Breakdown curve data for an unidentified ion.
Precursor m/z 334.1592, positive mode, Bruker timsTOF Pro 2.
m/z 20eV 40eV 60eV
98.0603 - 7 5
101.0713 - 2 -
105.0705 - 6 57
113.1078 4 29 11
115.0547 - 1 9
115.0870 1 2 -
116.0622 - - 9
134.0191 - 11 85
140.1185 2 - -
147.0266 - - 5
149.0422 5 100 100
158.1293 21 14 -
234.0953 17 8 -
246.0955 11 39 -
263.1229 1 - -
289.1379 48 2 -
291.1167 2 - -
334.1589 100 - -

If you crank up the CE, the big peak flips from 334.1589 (C17H24N3O2S+) to 149.0422 (C9H9S+).
Adduct	[M+H]+
Formula	C17H23N3O2S
Smiles	C1CN(CC(N)=O)CCCN1C(=O)C1Cc2ccc(C)cc2S1
